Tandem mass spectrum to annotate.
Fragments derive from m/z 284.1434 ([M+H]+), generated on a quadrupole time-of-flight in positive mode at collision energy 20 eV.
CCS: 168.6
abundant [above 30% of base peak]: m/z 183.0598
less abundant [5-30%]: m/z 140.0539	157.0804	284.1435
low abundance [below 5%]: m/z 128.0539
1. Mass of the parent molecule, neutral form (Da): 283.1354
2. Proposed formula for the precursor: C13H22N3O2S+
3. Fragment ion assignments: 183.0598 C8H11N2OS+; 157.0804 C7H13N2S+; 140.0539 C7H10NS+
4. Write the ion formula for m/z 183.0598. C8H11N2OS+
5. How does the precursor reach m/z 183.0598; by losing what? C5H11NO
6. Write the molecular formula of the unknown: C13H21N3O2S
7. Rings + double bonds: 5
8. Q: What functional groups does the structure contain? urea, thiazole
9. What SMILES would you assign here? Cc1csc(C(C)CNC(=O)NC2CCOCC2)n1
